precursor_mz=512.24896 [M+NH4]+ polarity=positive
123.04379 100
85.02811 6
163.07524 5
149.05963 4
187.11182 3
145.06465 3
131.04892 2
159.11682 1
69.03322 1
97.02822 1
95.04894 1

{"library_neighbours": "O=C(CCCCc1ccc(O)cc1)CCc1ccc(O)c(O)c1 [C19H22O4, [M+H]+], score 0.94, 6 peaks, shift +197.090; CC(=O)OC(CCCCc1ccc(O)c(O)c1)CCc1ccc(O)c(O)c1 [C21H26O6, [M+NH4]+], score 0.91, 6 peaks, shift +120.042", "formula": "C25H34O10", "class": "Linear diarylheptanoids", "np_class": "Shikimates and Phenylpropanoids > Diarylheptanoids", "smiles": "OCC1OC(OC(CCCCc2ccc(O)c(O)c2)CCc2ccc(O)c(O)c2)C(O)C(O)C1O", "name": "Rubranoside A", "instrument": "Orbitrap ID-X", "collision_energy": "NCE 60%"}
